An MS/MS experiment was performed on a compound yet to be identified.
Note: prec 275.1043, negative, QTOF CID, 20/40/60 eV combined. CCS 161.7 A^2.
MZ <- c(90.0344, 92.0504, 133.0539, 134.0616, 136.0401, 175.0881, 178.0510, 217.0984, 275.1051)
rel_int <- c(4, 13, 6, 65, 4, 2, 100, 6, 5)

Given [M-H]-, one obtains M = 275.1043 + 1.0073 = 276.1116 Da.
For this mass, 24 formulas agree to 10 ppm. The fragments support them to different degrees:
C14H16N2O4 +2.1 ppm, 98%
C12H18F2N2OS +2.8 ppm, 93%
C9H17ClN6O2 +5.2 ppm, 98%
C8H17N6O3P +5.8 ppm, 98%
C12H13FN6O -6.9 ppm, 50%
Candidate C14H16N2O4 preferred (+2.1 ppm, RDBE 8); candidates such as C9H17ClN6O2 achieve the same coverage only with more heteroatom kinds.
Consistent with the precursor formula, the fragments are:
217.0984 C12H13N2O2-, loss of C2H2O2
178.0510 C9H8NO3-, loss of C5H7NO
136.0401 C7H6NO2-, loss of C7H9NO2
134.0616 C8H8NO-, loss of C6H7NO3
133.0539 C8H7NO-, loss of C6H8NO3
92.0504 C6H6N-, loss of C8H9NO4
90.0344 C6H4N-, loss of C8H11NO4
Proposed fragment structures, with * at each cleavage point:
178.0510 *OC(=O)c1cccc(NC(C)=O)c1
136.0401 *Nc1cccc(C(=O)O*)c1
134.0616 *c1cccc(NC(C)=O)c1
133.0539 *c1cccc(NC(C)=O)c1
Conclusion: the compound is C=CCNC(=O)COC(=O)c1cccc(NC(C)=O)c1, formula C14H16N2O4.
